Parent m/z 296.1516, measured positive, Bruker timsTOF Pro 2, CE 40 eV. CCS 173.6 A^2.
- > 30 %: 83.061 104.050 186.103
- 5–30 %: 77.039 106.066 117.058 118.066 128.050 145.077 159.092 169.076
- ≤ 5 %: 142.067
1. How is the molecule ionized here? [M+H]+
2. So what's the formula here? C16H17N5O
3. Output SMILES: CC(Nc1cnn(-c2ccccc2)c1)c1nc(C2CC2)no1
4. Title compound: N-[1-(3-cyclopropyl-1,2,4-oxadiazol-5-yl)ethyl]-1-phenyl-1H-pyrazol-4-amine
